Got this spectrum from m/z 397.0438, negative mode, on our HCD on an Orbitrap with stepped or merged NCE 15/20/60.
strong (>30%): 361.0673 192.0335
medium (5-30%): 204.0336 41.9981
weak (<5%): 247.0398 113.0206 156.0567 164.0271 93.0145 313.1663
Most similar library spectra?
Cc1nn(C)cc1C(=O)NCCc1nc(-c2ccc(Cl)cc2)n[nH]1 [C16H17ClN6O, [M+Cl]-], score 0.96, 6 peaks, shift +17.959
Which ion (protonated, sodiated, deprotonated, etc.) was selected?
[M+Cl]-
Q: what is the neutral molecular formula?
C17H13ClF2N4O
Key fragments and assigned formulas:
361.0673 C17H12ClF2N4O-; 247.0398 C11H8ClN4O-; 204.0336 C10H7ClN3-; 192.0335 C9H7ClN3-; 41.9981 CNO-
Output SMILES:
O=C(NCCc1nc(-c2ccc(Cl)cc2)n[nH]1)c1cc(F)cc(F)c1
